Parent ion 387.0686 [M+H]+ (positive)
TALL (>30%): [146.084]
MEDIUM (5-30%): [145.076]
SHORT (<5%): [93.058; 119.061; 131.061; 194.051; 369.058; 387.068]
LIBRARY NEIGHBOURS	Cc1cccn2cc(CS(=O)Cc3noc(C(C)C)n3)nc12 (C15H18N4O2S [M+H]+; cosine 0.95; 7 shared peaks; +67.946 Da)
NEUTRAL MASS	386.0604
CANDIDATE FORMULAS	C18H15ClN4O2S (+2.3 ppm), C10H10F4N6O6 (+4.0 ppm), C12H17Cl2F5N2O2 (+6.7 ppm), C11H20ClN4O5PS (+8.5 ppm), C15H16Cl2F4N2O (+9.7 ppm); 214 CHNOPSFCl formulas within 10 ppm
FORMULA	C18H15ClN4O2S
FRAGMENTS	146.084 C9H10N2+, 145.076 C9H9N2+
GROUPS	benzene ring, pyridine, imidazole, aryl chloride
SMILES	Cc1cccn2cc(CS(=O)Cc3noc(-c4ccc(Cl)cc4)n3)nc12
INSTRUMENT	Bruker timsTOF Pro 2
COLLISION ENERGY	20/40/60 eV combined
CCS	184.3
